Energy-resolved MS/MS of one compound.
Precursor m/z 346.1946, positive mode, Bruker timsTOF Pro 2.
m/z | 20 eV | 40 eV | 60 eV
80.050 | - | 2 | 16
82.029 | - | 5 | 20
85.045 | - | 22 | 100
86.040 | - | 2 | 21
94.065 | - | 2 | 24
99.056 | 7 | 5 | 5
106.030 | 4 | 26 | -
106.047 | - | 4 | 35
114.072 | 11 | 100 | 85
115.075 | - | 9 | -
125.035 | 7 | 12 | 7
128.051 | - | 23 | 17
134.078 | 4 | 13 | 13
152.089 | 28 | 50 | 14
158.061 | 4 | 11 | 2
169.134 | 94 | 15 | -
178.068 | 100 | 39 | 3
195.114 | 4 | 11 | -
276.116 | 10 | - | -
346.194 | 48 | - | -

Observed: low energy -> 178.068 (C7H10F2NO2+) base peak; high energy -> 85.045 (C5H6F+) base peak.
adduct: [M+H]+
fragments: 276.116 C11H16F2N3O3+, 178.068 C7H10F2NO2+, 169.134 C9H17N2O+, 158.061 C7H9FNO2+, 152.089 C6H12F2NO+, 134.078 C6H10F2N+, 128.051 C6H7FNO+, 114.072 C6H9FN+
formula: C16H25F2N3O3
smiles: CCC(CC)c1cc(CNC(=O)N2CCC(F)(F)C(CO)C2)on1
